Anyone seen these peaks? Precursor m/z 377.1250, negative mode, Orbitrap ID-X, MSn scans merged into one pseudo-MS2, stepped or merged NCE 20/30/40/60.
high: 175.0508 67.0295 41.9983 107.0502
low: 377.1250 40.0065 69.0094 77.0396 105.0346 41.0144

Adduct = [M-H]-
Neutral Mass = 378.1328
Candidate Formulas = C12H28ClN2O7P (0.0 ppm), C14H19N8O3P (+1.3 ppm), C20H18N4O4 (-1.4 ppm), C13H29ClFN2O3PS (+3.6 ppm); 63 CHNOPSFCl formulas within 5 ppm
Formula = C20H18N4O4
Precursor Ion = C20H17N4O4-
Fragments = 175.0508 C9H7N2O2-, 67.0295 C3H3N2-, 41.9983 CNO-
Rdbe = 14
Smiles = O=C(N=C(NC(=O)OCc1ccccc1)n1cccn1)OCc1ccccc1
